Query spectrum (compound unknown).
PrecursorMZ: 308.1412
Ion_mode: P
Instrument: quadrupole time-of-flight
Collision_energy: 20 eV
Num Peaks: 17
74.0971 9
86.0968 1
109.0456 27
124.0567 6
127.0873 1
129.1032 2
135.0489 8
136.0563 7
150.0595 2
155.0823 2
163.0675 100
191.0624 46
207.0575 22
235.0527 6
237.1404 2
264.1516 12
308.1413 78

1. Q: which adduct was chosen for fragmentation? [M+H]+
2. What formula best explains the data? C15H18FN3O3
3. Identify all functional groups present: amide, benzene ring, aryl fluoride
4. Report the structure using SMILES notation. CCN(CC)C(=O)Cn1c(Cc2ccc(F)cc2)noc1=O
